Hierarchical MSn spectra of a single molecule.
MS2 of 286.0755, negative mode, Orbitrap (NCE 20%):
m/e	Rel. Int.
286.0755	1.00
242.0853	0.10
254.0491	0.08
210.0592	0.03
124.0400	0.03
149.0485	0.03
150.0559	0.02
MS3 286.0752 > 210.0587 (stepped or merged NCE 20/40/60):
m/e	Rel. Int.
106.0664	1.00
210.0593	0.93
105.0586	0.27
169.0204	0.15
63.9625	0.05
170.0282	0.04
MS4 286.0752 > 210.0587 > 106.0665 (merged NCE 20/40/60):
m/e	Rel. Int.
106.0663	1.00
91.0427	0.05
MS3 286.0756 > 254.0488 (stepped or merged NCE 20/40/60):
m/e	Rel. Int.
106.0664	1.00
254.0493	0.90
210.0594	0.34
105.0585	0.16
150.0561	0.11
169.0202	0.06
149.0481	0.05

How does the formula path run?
C12H16NO5S- -(C2H4O3)-> C10H12NO2S- -(C3H4O2S)-> C7H8N-
C12H16NO5S- -(CH4O)-> C11H12NO4S-
Adduct: [M-H]-
Formula: C12H17NO5S
Smiles: COC(C)CS(=O)(=O)Nc1ccc(C(=O)O)c(C)c1
